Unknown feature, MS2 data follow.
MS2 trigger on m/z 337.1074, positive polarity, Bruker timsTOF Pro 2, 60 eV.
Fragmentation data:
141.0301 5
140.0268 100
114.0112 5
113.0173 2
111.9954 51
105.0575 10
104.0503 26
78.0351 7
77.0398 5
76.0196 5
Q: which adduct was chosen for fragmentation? [M+H]+
What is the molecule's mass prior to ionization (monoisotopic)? 336.0989
Proposed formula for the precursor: C15H18ClN4O3+
Give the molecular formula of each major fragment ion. 140.0268 C7H7ClN+, 111.9954 C5H3ClN+, 104.0503 C7H6N+
m/z 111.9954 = C5H3ClN+
How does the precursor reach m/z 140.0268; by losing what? C8H11N3O3
Provide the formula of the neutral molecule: C15H17ClN4O3
RDBE: 9
Predicted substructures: amide, methoxy, pyridine, aryl chloride
Elucidated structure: COCCn1nc(C(=O)NC(C)c2ccc(Cl)cn2)ccc1=O
